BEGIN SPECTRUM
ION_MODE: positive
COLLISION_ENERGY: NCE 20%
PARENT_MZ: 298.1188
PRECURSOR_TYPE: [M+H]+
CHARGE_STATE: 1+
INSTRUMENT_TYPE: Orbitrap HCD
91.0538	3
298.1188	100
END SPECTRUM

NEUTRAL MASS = 297.1113
FORMULA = C16H15N3O3
PRECURSOR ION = C16H16N3O3+
RDBE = 11
CLASS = Diazanaphthalenes / Benzodiazines
SMILES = O(C)c1cc2c(Nc3cccc(O)c3)ncnc2cc1OC
NAME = whi-p180
